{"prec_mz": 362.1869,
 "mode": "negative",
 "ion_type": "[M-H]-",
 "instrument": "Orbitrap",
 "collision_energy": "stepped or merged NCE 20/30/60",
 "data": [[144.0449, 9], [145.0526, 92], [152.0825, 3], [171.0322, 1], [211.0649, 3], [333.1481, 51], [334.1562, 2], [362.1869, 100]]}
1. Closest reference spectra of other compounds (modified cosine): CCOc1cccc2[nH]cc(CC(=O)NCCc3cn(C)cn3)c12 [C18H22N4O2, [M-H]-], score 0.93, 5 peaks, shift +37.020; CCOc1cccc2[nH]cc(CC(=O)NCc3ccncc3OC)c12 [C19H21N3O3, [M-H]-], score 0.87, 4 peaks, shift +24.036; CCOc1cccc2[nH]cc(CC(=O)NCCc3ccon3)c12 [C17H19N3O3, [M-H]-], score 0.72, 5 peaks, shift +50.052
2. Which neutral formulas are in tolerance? C22H25N3O2 (-1.4 ppm), C13H27FN7O2P (-1.7 ppm), C14H27ClFN7O (-2.2 ppm), C16H30ClF4NO (-2.8 ppm), C15H25N9S (-3.3 ppm); 21 CHNOPSFCl formulas within 5 ppm
3. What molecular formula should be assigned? C22H25N3O2
4. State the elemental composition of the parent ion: C22H24N3O2-
5. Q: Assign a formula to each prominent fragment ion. 333.1481 C20H19N3O2-; 145.0526 C9H7NO-; 144.0449 C9H6NO-
6. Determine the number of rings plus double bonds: 12
7. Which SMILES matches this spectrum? CCOc1cccc2[nH]cc(CC(=O)NCC3(c4ccccn4)CCC3)c12
